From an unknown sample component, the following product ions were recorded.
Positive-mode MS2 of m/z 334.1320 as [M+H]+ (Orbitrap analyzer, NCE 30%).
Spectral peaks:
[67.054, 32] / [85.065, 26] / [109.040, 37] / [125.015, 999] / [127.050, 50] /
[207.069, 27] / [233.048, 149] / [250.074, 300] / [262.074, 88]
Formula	C17H20ClN3O2
Groups	amide, benzene ring, pyrazole, aryl chloride
Smiles	Cc1cc(C(=O)NCc2ccccc2Cl)n(C2CCOCC2)n1
